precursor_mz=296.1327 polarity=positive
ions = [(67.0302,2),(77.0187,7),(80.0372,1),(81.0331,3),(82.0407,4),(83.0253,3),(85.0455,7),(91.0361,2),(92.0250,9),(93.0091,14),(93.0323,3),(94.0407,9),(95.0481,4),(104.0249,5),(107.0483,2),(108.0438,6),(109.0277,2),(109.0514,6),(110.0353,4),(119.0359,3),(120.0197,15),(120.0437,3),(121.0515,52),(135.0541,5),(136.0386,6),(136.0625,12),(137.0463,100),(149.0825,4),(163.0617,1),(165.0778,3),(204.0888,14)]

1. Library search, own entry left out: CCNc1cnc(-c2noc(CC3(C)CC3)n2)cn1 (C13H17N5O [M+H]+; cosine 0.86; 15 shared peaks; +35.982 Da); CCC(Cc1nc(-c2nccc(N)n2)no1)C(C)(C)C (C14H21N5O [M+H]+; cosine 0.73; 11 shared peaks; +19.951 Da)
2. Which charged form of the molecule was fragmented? [M+H]+
3. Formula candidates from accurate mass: C12H22FNO4S (+0.2 ppm), C13H15F2N5O (+3.2 ppm), C15H21NO3S (+4.1 ppm), C9H22N5O2PS (+7.6 ppm), C8H18FN7O2S (+9.3 ppm); 21 CHNOPSFCl formulas within 10 ppm
4. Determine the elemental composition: C13H15F2N5O
5. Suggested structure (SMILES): CCNc1cnc(-c2noc(CC3CC(F)(F)C3)n2)cn1
6. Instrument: Bruker timsTOF Pro 2
7. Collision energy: 60 eV
8. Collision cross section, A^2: 177.6
